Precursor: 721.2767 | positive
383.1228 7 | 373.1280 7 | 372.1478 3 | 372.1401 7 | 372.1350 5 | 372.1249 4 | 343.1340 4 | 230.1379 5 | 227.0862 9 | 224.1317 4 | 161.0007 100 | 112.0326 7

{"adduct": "[2M+Na]+", "formula": "C17H20FN3O4", "precursor_ion": "C34H40F2N6NaO8+", "groups": "amide; phenol; benzene ring; aryl fluoride", "smiles": "CC(C)c1noc(C2(NC(=O)c3cccc(F)c3O)CCOCC2)n1", "instrument": "Bruker timsTOF Pro 2", "collision_energy": "60 eV", "ccs": "261.1"}
